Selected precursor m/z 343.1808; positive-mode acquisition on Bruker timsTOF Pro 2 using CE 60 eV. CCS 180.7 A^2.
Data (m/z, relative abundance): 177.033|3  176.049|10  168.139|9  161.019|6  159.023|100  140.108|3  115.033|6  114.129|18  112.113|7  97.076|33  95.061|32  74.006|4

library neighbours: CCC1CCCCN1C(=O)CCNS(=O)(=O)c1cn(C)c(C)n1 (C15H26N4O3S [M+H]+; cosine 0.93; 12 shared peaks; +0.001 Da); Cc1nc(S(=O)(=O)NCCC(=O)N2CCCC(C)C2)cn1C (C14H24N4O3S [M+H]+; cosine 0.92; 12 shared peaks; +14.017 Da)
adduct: [M+H]+
formula: C15H26N4O3S
groups: amide; sulfonamide; imidazole; long alkyl chain
smiles: Cc1nc(S(=O)(=O)NCCC(=O)N2CCCCCCC2)cn1C
